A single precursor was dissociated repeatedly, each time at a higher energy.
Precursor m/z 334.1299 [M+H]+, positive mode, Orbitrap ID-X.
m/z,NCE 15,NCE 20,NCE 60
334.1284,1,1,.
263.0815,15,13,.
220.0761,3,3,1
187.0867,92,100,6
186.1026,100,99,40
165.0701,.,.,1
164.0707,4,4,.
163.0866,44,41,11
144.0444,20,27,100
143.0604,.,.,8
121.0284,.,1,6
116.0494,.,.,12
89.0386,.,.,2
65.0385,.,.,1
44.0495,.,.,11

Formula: C18H15N5O2
Smiles: O=C(NCCn1nnc2ccccc2c1=O)c1c[nH]c2ccccc12
